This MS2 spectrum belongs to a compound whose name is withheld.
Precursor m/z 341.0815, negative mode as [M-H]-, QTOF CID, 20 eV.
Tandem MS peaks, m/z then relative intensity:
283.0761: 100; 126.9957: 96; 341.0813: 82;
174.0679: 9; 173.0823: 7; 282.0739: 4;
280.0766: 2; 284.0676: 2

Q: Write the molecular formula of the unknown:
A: C17H15ClN4O2
Q: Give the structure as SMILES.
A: Cn1cnnc1-c1cccc(NC(=O)COc2ccccc2Cl)c1
Q: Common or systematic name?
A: 2-(2-chlorophenoxy)-N-[3-(4-methyl-4H-1,2,4-triazol-3-yl)phenyl]acetamide
